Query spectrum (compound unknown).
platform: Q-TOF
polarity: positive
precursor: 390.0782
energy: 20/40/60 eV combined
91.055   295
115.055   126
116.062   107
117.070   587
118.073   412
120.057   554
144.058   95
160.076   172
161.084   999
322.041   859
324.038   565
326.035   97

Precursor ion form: [M+H]+
Determine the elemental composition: C19H17Cl2N3O2
Proposed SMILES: O=C(COc1ccc(Cl)cc1Cl)NCc1ccc(Cn2cccn2)cc1
